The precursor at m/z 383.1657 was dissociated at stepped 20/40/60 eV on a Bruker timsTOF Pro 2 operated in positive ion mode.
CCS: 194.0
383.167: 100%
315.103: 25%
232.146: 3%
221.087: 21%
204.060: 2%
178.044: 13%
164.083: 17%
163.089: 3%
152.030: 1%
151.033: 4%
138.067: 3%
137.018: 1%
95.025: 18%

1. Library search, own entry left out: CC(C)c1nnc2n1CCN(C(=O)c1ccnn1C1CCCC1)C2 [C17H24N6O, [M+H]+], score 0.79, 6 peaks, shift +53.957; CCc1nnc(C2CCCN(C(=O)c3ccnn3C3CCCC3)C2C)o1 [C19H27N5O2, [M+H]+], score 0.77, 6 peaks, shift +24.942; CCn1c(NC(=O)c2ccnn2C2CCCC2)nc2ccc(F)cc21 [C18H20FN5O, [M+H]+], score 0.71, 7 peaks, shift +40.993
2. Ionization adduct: [M+H]+
3. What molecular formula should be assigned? C19H22N6OS
4. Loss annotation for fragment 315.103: C5H8
5. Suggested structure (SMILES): n1(C2CCCC2)nccc1C(=O)N1CCN(c2ncnc3ccsc23)CC1
6. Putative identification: 1-(1-cyclopentyl-1H-pyrazole-5-carbonyl)-4-{thieno[3,2-d]pyrimidin-4-yl}piperazine
